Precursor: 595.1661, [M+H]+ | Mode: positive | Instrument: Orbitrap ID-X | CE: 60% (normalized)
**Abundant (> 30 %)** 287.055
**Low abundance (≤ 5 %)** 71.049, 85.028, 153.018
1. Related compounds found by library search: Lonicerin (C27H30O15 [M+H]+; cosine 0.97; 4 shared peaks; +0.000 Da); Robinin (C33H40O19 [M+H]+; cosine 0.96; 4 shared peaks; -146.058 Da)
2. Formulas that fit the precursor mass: C19H37Cl2F4N4O4PS (+0.3 ppm), C27H30O15 (+0.6 ppm), C19H25F3N10O7S (+1.3 ppm); 449 CHNOPSFCl formulas within 5 ppm
3. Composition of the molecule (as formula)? C27H30O15
4. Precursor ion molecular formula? C27H31O15+
5. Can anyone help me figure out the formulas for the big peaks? 287.055 C15H11O6+, 153.018 C7H5O4+
6. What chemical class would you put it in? Flavonoid glycosides
7. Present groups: phenol; alcohol; glycoside; benzene ring
8. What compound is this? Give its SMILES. CC1OC(OCC2OC(Oc3cc(O)c4c(=O)cc(-c5ccc(O)c(O)c5)oc4c3)C(O)C(O)C2O)C(O)C(O)C1O
9. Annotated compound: Luteolin 7-rutinoside
10. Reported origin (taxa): Mentha x piperita, Cynara cardunculus, Trachycarpus wagnerianus, Trachycarpus fortunei and 6 more
